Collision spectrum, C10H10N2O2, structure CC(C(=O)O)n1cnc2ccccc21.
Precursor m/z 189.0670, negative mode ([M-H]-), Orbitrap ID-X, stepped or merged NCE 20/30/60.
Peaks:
TALL [above 30% of base peak]: 117.046 / 189.067
MEDIUM [5-30%]: 44.998
